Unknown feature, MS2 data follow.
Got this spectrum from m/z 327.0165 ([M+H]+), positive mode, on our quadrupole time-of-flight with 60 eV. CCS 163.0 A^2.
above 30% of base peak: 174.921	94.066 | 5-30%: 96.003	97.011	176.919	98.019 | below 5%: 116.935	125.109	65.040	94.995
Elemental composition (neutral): C13H15BrN2OS
What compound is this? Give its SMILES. CN(C(=O)Cc1cscc1Br)C1CCCC1C#N
